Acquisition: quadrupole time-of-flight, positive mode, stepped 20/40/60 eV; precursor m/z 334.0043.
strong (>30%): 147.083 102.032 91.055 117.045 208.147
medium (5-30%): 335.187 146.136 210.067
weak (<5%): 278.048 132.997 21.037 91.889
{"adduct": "[M+H]+", "formula": "C14H8ClN3O3S", "smiles": "O=c1oc2cc(Cl)ccc2n1Cc1nc(-c2cccs2)no1"}
